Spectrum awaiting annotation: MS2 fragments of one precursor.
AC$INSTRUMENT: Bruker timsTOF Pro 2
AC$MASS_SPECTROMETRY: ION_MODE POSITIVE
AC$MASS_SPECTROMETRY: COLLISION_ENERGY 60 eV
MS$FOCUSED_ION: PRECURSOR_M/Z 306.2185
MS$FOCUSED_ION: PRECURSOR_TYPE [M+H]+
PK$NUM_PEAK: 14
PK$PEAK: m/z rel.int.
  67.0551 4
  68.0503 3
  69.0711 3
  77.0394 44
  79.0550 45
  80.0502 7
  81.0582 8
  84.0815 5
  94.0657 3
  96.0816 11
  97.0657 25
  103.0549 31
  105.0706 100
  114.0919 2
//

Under [M+H]+, neutral M equals 306.2185 - 1.0073 = 305.2112 Da.
Filtering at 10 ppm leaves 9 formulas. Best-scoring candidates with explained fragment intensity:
C10H27N9S +0.7 ppm, 40%
C17H27N3O2 +2.9 ppm, 100%
C12H25F2N7 -8.9 ppm, 40%
C17H27N3O2 accounts for the largest share of fragment intensity and is selected (+2.9 ppm, RDBE 6).
Peak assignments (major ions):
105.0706 C8H9+, loss of C9H19N3O2
103.0549 C8H7+, loss of C9H21N3O2
97.0657 C6H9O+, loss of C11H19N3O
96.0816 C6H10N+, loss of C11H18N2O2
84.0815 C5H10N+, loss of C12H18N2O2
81.0582 C5H7N+, loss of C12H21N2O2
80.0502 C5H6N+, loss of C12H22N2O2
79.0550 C6H7+, loss of C11H21N3O2
77.0394 C6H5+, loss of C11H23N3O2; phenyl
Fragments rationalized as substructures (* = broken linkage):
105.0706 *C(C)c1ccccc1
103.0549 *C(C)c1ccccc1
97.0657 *CC1(*)CCOCC1
79.0550 *c1ccccc1
The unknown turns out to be 3-ethyl-1-({4-[(1-phenylethyl)amino]oxan-4-yl}methyl)urea; its formula is C17H27N3O2 and its SMILES is CCNC(=O)NCC1(NC(C)c2ccccc2)CCOCC1.
